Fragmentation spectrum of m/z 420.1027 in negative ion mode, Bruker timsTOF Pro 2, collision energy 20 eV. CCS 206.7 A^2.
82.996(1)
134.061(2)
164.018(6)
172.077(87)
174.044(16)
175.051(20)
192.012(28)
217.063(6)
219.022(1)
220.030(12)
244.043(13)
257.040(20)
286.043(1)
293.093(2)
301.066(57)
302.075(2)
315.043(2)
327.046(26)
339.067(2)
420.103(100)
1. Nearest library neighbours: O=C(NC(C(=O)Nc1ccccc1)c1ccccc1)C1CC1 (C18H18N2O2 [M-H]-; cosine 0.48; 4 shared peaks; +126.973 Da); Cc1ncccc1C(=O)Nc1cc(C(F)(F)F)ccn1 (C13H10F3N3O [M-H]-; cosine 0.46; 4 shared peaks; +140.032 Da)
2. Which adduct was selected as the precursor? [M-H]-
3. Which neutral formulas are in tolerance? C15H24F4NO4PS (0.0 ppm), C11H24FN5O7S2 (-0.3 ppm), C30H15NO2 (-0.7 ppm), C22H19N3O4S (+0.8 ppm), C14H30Cl2N3O3PS (-5.4 ppm); 207 CHNOPSFCl formulas within 10 ppm
4. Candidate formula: C22H19N3O4S
5. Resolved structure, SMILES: N(CC(=O)Nc1ccccc1)(Cc1ccco1)C(=O)c1nc(-c2cccs2)oc1C
